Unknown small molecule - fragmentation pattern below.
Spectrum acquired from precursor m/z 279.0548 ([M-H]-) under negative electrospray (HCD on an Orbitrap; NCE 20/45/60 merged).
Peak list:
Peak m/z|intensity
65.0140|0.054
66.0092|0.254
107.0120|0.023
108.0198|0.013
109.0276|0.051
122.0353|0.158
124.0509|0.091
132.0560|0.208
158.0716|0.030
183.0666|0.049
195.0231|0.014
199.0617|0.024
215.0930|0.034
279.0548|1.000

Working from [M-H]-: M = 279.0548 + 1.0073 = 280.0621 Da.
There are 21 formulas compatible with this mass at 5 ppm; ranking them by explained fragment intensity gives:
C11H12N4O3S -3.3 ppm, 99%
C11H9FN4O4 +4.6 ppm, 95%
C9H6F2N8O -4.2 ppm, 86%
With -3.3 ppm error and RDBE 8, C11H12N4O3S fits the fragments better than the alternatives.
Assign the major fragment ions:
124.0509 C5H6N3O-, loss of C6H5NO2S
122.0353 C5H4N3O-, loss of C6H7NO2S
109.0276 C4H3N3O-, loss of C7H8NO2S
65.0140 C3HN2-, loss of C8H10N2O3S
Assign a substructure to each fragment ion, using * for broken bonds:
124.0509 *Nc1cc(OC)ncn1
122.0353 *Nc1cc(OC)ncn1
109.0276 *Nc1cc(O*)ncn1
How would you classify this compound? Benzenoids > Benzene and substituted derivatives > Benzenesulfonamides
Which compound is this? sulfamonomethoxine, C11H12N4O3S, SMILES COc1cc(NS(=O)(=O)c2ccc(N)cc2)ncn1.
